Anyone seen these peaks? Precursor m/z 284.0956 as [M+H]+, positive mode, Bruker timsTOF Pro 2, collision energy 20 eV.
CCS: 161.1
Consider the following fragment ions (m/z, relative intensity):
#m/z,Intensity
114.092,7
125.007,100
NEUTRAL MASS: 283.0878
CANDIDATE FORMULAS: C13H17NO4S (+1.7 ppm), C10H16ClF2N3O2 (-5.6 ppm), C11H20ClFNO2P (-7.4 ppm); 26 CHNOPSFCl formulas within 10 ppm
FORMULA: C13H17NO4S
FRAGMENTS: 125.007 C6H5OS+, 114.092 C6H12NO+
NAME: 2-[1-(5-methylthiophen-2-yl)-N-(oxan-4-yl)formamido]acetic acid
SMILES: Cc1ccc(C(=O)N(CC(=O)O)C2CCOCC2)s1
